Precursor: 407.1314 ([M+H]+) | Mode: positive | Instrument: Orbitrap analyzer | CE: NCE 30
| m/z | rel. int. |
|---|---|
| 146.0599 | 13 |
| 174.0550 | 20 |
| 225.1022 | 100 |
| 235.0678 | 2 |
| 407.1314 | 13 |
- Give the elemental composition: C22H16F2N4O2
- What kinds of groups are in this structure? amide, benzene ring, pyridine, pyrrolidine, aryl fluoride
- Known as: 1-{2-[3-(2,4-DIFLUOROPHENYL)-1,2,4-OXADIAZOL-5-YL]PYRROLIDINE-1-CARBONYL}ISOQUINOLINE
- What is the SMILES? O=C(c1nccc2ccccc12)N1CCCC1c1nc(-c2ccc(F)cc2F)no1
